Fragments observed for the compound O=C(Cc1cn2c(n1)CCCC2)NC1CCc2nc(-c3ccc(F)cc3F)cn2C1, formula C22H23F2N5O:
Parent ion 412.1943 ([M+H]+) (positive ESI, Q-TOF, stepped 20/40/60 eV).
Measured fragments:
<mz_array>135.092 154.047 163.087 193.058 194.066 207.073 233.089 250.115 251.103 276.095 394.184 412.196</mz_array>
<intensity_array>30 3 11 4 7 5 21 10 10 14 5 100</intensity_array>
<ann>"" "" "C9H11N2O+" "C10H7F2N2+" "C10H8F2N2+" "C11H9F2N2+" "C13H11F2N2+" "C13H14F2N3+" "" "C14H12F2N3O+" "C22H22F2N5+" "C22H24F2N5O+"</ann>
